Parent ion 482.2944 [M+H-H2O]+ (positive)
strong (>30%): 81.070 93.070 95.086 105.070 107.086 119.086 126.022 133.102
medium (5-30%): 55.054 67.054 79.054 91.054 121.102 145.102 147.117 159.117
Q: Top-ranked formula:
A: C26H45NO6S
Q: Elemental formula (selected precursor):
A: C26H44NO5S+
Q: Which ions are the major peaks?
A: 133.102 C10H13+, 126.022 C2H8NO3S+, 119.086 C9H11+, 107.086 C8H11+, 105.070 C8H9+, 95.086 C7H11+, 93.070 C7H9+, 81.070 C6H9+
Q: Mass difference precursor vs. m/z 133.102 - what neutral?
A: C16H31NO5S
Q: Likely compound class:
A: Lipids and lipid-like molecules > Steroids and steroid derivatives > Bile acids, alcohols and derivatives
Q: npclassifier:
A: Terpenoids; Steroids
Q: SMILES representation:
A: CC(CCC(=O)NCCS(=O)(=O)O)C1CCC2C3C(O)CC4CC(O)CCC4(C)C3CCC12C
Q: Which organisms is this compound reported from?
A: Homo sapiens
Q: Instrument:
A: Orbitrap ID-X
Q: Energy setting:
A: 60% (normalized)
